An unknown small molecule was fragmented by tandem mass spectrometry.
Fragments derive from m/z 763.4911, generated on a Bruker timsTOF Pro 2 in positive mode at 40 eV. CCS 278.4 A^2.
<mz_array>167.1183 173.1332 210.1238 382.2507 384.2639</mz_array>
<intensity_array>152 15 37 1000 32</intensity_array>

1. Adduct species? [2M+H]+
2. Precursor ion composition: C46H63N6O4+
3. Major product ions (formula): 382.2507 C23H32N3O2+; 210.1238 C10H16N3O2+; 167.1183 C9H15N2O+
4. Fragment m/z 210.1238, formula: C10H16N3O2+
5. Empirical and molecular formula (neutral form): C23H31N3O2
6. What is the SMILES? COCCN(Cc1cccnc1)C(=O)NC1CCCc2ccc(C(C)C)cc21
